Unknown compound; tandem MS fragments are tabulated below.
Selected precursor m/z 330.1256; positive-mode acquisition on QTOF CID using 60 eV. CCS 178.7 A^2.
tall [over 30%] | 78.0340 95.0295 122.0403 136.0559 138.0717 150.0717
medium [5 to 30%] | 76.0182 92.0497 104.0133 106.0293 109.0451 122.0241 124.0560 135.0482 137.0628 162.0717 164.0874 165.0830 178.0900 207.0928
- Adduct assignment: [M+H]+
- Composition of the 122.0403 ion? C7H5FN+
- Formula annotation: C17H16FN3O3
- How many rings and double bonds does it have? 11
- Moieties: carboxylic acid, amide, aniline nitrogen, benzene ring, pyridine, piperazine, aryl fluoride
- Write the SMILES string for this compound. O=C(O)c1ccc(C(=O)N2CCN(c3cccc(F)c3)CC2)cn1
- What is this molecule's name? 5-[4-(3-fluorophenyl)piperazine-1-carbonyl]pyridine-2-carboxylic acid
